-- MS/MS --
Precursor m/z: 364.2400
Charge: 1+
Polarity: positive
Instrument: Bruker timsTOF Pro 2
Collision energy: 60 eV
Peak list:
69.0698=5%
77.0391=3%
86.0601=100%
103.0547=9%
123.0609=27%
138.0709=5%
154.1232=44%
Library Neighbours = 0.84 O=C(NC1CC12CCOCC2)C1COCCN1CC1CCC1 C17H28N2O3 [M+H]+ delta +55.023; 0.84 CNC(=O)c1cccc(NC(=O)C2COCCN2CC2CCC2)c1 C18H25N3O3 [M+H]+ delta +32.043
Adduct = [M+H]+
Neutral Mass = 363.2322
Formula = C20H30FN3O2
Rdbe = 7
Smiles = C1CN(C2CCCC2)C(C(=O)NCc2ccc(F)c(CN(C)C)c2)CO1
Name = 4-cyclopentyl-N-({3-[(dimethylamino)methyl]-4-fluorophenyl}methyl)morpholine-3-carboxamide
